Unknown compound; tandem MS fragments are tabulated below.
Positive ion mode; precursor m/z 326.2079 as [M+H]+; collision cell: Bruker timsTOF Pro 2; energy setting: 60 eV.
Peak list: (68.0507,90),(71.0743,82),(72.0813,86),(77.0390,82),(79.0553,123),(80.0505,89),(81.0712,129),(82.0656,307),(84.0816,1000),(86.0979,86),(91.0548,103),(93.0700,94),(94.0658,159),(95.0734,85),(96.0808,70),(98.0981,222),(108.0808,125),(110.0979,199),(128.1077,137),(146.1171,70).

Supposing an [M+H]+ ion, M works out to 326.2079 - 1.0073 = 325.2006 Da.
Within 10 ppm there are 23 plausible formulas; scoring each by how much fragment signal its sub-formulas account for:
C16H27N3O4 +1.4 ppm, 100%
C17H23N7 -2.7 ppm, 100%
C14H24FN7O -6.2 ppm, 100%
C16H28ClN5 -8.3 ppm, 98%
C12H23N9O2 +9.7 ppm, 100%
Peak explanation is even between C16H27N3O4 and C17H23N7. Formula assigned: C16H27N3O4 (+1.4 ppm, RDBE 5).
Fragment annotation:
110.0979 C7H12N+, loss of C9H16N2O4
98.0981 C6H12N+, loss of C10H16N2O4
94.0658 C6H8N+, loss of C10H20N2O4
84.0816 C5H10N+, loss of C11H18N2O4
82.0656 C5H8N+, loss of C11H20N2O4
Record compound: N-[3-(3,5-dimethyl-1,2-oxazol-4-yl)propyl]-6-(hydroxymethyl)-2,2-dimethylmorpholine-4-carboxamide [C16H27N3O4] Cc1noc(C)c1CCCNC(=O)N1CC(CO)OC(C)(C)C1
